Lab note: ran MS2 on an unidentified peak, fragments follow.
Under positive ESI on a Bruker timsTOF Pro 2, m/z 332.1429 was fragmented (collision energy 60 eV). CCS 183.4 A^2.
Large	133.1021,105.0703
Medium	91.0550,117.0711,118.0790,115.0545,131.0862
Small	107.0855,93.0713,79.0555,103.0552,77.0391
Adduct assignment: [M+H]+
Composition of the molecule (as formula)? C17H21N3O2S
What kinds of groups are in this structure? lactam, thioether, benzene ring
Putative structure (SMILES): Cc1cc(C)c(CSc2nnc(CN3CCCC3=O)o2)c(C)c1
